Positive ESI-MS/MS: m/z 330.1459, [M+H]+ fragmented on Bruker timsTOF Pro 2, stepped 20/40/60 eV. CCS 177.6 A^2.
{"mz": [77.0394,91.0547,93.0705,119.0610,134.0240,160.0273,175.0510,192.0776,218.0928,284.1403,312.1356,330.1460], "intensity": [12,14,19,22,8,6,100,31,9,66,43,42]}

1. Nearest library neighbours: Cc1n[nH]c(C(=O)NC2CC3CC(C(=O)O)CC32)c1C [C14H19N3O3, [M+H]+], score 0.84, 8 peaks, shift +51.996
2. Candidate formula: C17H19N3O4
3. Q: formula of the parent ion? C17H20N3O4+
4. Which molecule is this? rac-(1R,5R,6S)-6-[3-(1-methyl-1H-pyrazol-4-yl)furan-2-amido]bicyclo[3.2.0]heptane-3-carboxylic acid
5. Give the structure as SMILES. Cn1cc(-c2ccoc2C(=O)NC2CC3CC(C(=O)O)CC32)cn1
